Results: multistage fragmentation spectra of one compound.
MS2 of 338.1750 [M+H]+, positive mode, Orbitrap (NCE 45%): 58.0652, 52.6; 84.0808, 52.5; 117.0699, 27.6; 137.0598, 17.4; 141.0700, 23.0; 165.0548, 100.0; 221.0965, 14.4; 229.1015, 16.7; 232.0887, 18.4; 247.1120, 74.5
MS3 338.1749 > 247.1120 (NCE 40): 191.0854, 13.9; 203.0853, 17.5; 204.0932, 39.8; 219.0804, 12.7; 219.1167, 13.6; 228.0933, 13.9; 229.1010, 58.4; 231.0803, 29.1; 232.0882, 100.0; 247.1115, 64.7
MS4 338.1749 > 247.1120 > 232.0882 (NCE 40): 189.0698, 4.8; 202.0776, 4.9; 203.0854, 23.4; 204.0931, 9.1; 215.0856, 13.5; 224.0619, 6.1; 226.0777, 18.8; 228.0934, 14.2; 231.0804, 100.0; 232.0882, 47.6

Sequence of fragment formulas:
C21H24NO3+ -(C3H9NO2)-> C18H15O+ -(CH3)-> C17H12O+
Formula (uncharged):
C21H23NO3
Top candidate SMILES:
CN(C)CCC=C1c2ccccc2COc2ccc(CC(=O)O)cc21
Name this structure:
Olopatadine
